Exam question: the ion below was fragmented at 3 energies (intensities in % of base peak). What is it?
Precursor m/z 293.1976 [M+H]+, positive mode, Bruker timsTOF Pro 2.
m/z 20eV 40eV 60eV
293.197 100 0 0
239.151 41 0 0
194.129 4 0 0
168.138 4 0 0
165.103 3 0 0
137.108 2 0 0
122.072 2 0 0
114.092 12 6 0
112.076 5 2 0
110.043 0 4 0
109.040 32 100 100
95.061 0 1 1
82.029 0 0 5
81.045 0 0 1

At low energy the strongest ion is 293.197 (C15H25N4O2+), but at high energy 109.040 (C5H5N2O+) outgrows it.
1. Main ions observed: 239.151 C11H19N4O2+, 114.092 C6H12NO+, 109.040 C5H5N2O+
2. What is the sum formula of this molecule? C15H24N4O2
3. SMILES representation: CN1CCOC(CN(CC2CC2)C(=O)c2cnn(C)c2)C1
4. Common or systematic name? N-(cyclopropylmethyl)-1-methyl-N-[(4-methylmorpholin-2-yl)methyl]-1H-pyrazole-4-carboxamide
